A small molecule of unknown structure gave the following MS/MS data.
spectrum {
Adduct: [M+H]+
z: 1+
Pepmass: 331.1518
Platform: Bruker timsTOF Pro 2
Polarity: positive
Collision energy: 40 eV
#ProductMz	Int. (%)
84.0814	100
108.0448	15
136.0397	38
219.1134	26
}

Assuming [M+H]+, what neutral mass results? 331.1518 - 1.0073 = 330.1445 Da.
Within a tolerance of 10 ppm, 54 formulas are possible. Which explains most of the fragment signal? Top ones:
C15H18N6O3 +1.5 ppm, 100%
C12H19FN6O4 -2.0 ppm, 100%
C13H23N4O4P -3.5 ppm, 100%
C10H19ClN10O +4.1 ppm, 100%
Coverage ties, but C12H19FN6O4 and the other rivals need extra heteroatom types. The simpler C15H18N6O3 is right (+1.5 ppm; RDBE 10).
What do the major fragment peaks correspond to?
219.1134 C12H15N2O2+, loss of C3H4N4O
136.0397 C7H6NO2+, loss of C8H13N5O
108.0448 C6H6NO+, loss of C9H13N5O2
84.0814 C5H10N+, loss of C10H9N5O3; tetrahydropyridinium (piperidine type)
Formula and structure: C15H18N6O3; NC(=O)c1ncn(C2CCCN(C(=O)Cc3cncc(O)c3)C2)n1
